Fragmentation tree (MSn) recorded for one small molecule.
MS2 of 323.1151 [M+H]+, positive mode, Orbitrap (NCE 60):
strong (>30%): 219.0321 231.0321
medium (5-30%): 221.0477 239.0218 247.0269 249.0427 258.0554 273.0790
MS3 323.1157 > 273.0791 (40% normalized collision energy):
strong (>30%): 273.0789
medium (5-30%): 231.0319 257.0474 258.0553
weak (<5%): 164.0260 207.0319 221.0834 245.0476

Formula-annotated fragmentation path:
C16H20ClN2O3+ -(CH6O2)-> C15H14ClN2O+
FORMULA	C16H19ClN2O3
SMILES	COC(=O)c1c(NCCC(C)C)c2cccc(Cl)c2[nH]c1=O
NAME	METHYL 8-CHLORO-4-[(3-METHYLBUTYL)AMINO]-2-OXO-1,2-DIHYDROQUINOLINE-3-CARBOXYLATE
